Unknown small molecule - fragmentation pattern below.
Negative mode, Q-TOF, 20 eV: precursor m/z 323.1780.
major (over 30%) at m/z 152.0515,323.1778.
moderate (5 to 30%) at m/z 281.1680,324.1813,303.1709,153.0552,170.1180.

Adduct [M-H]- -> M = 323.1780 + 1.0073 = 324.1853 Da
Candidates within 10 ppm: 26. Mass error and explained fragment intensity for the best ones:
C10H25FN8OS -1.0 ppm, 24%
C17H25FN2O3 +1.1 ppm, 93%
C20H24N2O2 +4.6 ppm, 83%
C10H22F2N8O2 +5.9 ppm, 24%
C13H21FN8O +9.4 ppm, 89%
Assigned: C17H25FN2O3; ppm error +1.1; rings + double bonds 6.
Going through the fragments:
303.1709 C17H23N2O3-, loss of hydrogen fluoride (FH)
281.1680 C15H22FN2O2-, loss of ketene (C2H2O)
170.1180 C9H16NO2-, loss of C8H8FNO
152.0515 C8H7FNO-, loss of C9H17NO2
The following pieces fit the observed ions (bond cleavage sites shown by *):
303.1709 *c1ccc(NC(C)=O)cc1C(=O)NCC(C)(O)CCC(C)C
281.1680 *Nc1ccc(F)c(C(=O)NCC(C)(O)CCC(C)C)c1
170.1180 *C(=O)NCC(C)(O)CCC(C)C
152.0515 *c1cc(NC(C)=O)ccc1F
All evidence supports C17H25FN2O3 with the connectivity Fc1ccc(NC(C)=O)cc1C(=O)NCC(C)(O)CCC(C)C.
